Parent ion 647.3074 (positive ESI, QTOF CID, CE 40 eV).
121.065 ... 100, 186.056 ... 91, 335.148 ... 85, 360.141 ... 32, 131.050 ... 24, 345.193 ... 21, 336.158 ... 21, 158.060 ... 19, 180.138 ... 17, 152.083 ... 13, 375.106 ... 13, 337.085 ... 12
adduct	[2M+Na]+
formula	C17H20N4O2
groups	urea, benzene ring, furan, pyrazole
smiles	CC(C)n1cc(NC(=O)N(C)Cc2cc3ccccc3o2)cn1
name	1-[(1-benzofuran-2-yl)methyl]-1-methyl-3-[1-(propan-2-yl)-1H-pyrazol-4-yl]urea
